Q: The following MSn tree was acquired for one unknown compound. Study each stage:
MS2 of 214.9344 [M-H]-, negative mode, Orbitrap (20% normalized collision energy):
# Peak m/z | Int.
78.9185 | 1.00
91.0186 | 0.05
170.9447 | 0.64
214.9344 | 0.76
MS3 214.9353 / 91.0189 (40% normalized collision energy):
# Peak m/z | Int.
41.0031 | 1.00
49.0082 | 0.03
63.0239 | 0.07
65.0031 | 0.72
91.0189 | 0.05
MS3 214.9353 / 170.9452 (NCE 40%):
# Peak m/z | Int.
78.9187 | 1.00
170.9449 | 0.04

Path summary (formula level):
C7H4BrO3-, minus CHBrO2 gives C6H3O-
C7H4BrO3-, minus CO2 gives C6H4BrO-
Suggest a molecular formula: C7H5BrO3. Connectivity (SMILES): O=C(O)c1ccc(Br)c(O)c1. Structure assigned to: 4-Bromo-3-hydroxybenzoic acid.
